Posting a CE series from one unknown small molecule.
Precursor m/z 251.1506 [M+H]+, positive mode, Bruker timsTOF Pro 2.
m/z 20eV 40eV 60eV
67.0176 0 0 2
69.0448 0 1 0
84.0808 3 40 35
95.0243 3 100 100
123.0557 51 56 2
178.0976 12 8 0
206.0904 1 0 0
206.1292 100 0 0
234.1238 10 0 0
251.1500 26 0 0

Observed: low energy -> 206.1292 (C11H16N3O+) base peak; high energy -> 95.0243 (C4H3N2O+) base peak.
Which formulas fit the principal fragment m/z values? 234.1238 C12H16N3O2+; 206.1292 C11H16N3O+; 178.0976 C9H12N3O+; 123.0557 C6H7N2O+; 95.0243 C4H3N2O+; 84.0808 C5H10N+
Provide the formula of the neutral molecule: C12H18N4O2
Give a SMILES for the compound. CCn1nccc1C(=O)N1CCCCC1C(N)=O
